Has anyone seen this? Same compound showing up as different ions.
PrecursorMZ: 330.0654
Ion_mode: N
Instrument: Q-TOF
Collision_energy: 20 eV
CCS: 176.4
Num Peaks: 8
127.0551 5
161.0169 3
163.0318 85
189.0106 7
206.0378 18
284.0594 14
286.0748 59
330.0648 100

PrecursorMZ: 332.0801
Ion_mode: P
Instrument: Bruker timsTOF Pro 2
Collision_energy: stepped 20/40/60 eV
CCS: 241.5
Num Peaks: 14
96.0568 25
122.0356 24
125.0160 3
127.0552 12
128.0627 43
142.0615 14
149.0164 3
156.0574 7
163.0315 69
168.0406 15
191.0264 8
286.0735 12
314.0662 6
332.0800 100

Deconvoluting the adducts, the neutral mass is 331.0727 from 330.0654 as [M-H]-; 331.0728 from 332.0801 as [M+H]+.
Formula	C16H14ClN3O3
Fragments	from the [M+H]+ precursor, 168.0406 C6H6N3O3+, 163.0315 C10H8Cl+, 128.0627 C10H8+, 122.0356 C5H4N3O+, 96.0568 C4H6N3+
Smiles	OC(=O)Cn1ccc(NC(=O)C2C3Cc4cc(Cl)ccc4C32)n1
